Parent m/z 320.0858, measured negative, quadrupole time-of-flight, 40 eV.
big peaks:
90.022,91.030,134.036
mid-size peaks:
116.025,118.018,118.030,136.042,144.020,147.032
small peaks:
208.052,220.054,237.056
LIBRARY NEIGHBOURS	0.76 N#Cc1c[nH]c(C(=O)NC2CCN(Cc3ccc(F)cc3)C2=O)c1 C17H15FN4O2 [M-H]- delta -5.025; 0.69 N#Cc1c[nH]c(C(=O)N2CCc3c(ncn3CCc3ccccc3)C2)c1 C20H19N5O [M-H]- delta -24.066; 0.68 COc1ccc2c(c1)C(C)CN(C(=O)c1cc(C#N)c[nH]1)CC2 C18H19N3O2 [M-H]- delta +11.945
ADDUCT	[M-H]-
CANDIDATE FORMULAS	C10H16F5N3OS (-1.1 ppm), C18H15N3OS (-1.6 ppm), C15H13F2N3O3 (+1.8 ppm), C8H21FN3O5PS (+2.2 ppm), C20H16ClNO (+3.2 ppm); 62 CHNOPSFCl formulas within 10 ppm
FORMULA	C15H13F2N3O3
SMILES	COc1cccc(CNC(=O)c2cc(C#N)c[nH]2)c1OC(F)F
